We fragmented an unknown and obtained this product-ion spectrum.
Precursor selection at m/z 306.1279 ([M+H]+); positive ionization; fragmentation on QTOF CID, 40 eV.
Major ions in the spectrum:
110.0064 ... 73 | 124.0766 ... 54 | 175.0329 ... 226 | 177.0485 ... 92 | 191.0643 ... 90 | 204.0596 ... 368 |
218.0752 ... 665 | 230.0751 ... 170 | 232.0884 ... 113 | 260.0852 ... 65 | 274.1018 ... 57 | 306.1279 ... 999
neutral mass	305.1198
precursor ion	C15H20N3O2S+
fragments	274.1018 C14H16N3OS+, 260.0852 C13H14N3OS+, 230.0751 C12H12N3S+, 218.0752 C11H12N3S+, 204.0596 C10H10N3S+, 177.0485 C9H9N2S+, 175.0329 C9H7N2S+
neutral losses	CH4O (methanol) to 274.1018; C4H8O2 (C4H8O2) to 218.0752
formula	C15H19N3O2S
rdbe	8
groups	methoxy; aniline nitrogen; morpholine; thiophene; pyrimidine
smiles	COCC1CN(c2cc(C)nc(-c3cccs3)n2)CCO1
